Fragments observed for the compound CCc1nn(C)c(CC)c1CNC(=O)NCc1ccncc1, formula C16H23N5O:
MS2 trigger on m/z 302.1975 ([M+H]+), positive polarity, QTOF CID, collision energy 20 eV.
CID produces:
# M/Z  Abund  label
135.0557  3  C7H7N2O+
139.1235  32  C8H15N2+
151.1234  100  C9H15N2+
164.0826  9  C8H10N3O+
194.1296  3  C10H16N3O+
302.1984  39  C16H24N5O+
